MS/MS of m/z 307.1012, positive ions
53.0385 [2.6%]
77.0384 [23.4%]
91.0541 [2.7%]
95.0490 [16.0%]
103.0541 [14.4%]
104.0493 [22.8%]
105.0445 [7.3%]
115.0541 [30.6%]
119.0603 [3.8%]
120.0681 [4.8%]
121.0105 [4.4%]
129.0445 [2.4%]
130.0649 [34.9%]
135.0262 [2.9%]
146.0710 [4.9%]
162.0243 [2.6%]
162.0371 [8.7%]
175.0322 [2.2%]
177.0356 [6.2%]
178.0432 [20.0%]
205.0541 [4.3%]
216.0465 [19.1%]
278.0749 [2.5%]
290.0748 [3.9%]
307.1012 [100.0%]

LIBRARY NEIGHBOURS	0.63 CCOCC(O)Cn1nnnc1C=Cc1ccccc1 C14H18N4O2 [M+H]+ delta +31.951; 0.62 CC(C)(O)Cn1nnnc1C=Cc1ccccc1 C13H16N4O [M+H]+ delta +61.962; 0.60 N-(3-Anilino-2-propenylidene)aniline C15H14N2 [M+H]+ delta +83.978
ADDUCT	[M+H]+
NEUTRAL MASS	306.0939
FORMULA	C17H14N4S
FRAGMENTS	130.0649 C9H8N+, 115.0541 C9H7+, 77.0384 C6H5+
DIAGNOSTIC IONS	77.0384 = phenyl
SMILES	C1=C(c2ccccc2)Sc2nnc(-c3ccccc3)n2NC1
INSTRUMENT	Orbitrap ID-X
COLLISION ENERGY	stepped or merged NCE 20/45/60
